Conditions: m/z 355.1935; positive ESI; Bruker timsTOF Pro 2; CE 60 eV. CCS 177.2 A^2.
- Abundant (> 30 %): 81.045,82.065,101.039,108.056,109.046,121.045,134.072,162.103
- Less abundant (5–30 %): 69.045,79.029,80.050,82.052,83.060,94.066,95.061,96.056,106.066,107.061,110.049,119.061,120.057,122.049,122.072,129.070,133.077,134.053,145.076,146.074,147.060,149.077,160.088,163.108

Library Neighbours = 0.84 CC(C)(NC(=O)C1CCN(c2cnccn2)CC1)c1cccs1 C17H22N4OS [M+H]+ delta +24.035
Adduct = [M+H]+
Candidate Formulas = C19H30O4S (-0.7 ppm), C20H23FN4O (+1.8 ppm), C18H28FN2O2P (-2.9 ppm), C10H27N8O4P (-8.7 ppm); 46 CHNOPSFCl formulas within 10 ppm
Formula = C20H23FN4O
Groups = amide; benzene ring; piperidine; aryl fluoride
Smiles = O=C(NCC1(c2ccc(F)cc2)CC1)C1CCN(c2cnccn2)CC1
